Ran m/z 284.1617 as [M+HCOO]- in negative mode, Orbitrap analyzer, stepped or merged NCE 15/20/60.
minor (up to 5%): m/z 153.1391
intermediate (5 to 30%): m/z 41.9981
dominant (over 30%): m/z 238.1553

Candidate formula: C12H21N3O2. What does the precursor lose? CH2O2 (formic acid from the adduct) to 238.1553. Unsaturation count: 4. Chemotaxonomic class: Diazines / Pyrimidines and pyrimidine derivatives. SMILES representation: CCCCCCCCNc1cc(=O)[nH]c(=O)[nH]1.
